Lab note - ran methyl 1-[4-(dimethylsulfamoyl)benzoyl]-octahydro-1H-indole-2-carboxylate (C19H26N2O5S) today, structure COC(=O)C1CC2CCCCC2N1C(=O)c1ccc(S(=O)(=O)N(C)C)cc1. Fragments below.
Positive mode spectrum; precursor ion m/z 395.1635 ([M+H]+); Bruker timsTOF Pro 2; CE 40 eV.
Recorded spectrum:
212.0383|100, 148.0767|59, 214.0361|6, 92.0172|4, 107.0864|3, 135.0809|3, 79.0546|2
